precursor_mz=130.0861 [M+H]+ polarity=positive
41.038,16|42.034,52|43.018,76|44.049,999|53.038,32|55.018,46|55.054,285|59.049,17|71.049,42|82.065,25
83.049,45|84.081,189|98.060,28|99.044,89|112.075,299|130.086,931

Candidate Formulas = C6H11NO2 (-1.2 ppm)
Formula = C6H11NO2
Fragments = 112.075 C6H10NO+; 99.044 C5H7O2+; 84.081 C5H10N+; 55.054 C4H7+; 55.018 C3H3O+; 44.049 C2H6N+; 43.018 C2H3O+; 42.034 C2H4N+
Neutral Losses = H2O (water) to 112.075, CH5N (methylamine) to 99.044, CH2O2 (formic acid (or H2O + CO)) to 84.081
Smiles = CN1CC(CC(=O)O)C1
Instrument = Orbitrap ID-X, MSn scans merged into one pseudo-MS2
Collision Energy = stepped or merged NCE 20/30/40/60
